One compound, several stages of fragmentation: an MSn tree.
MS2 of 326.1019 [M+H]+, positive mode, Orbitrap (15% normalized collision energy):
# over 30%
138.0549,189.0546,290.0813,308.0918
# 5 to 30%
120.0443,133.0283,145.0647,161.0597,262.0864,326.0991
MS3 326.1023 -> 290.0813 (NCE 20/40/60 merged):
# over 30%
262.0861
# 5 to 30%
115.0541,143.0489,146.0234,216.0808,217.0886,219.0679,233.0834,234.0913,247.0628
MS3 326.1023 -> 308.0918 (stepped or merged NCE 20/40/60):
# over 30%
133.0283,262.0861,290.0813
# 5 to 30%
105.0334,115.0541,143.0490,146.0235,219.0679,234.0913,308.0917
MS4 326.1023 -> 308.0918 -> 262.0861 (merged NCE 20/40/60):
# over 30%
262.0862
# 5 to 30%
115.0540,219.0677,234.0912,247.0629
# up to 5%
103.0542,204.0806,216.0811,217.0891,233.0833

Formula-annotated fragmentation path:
C18H16NO5+ -(H4O2)-> C18H12NO3+
C18H16NO5+ -(H2O)-> C18H14NO4+ -(CH2O2)-> C17H12NO2+
1. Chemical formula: C18H15NO5
2. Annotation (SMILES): CC1(C(=O)Nc2ccccc2C(=O)O)Cc2ccccc2C(=O)O1
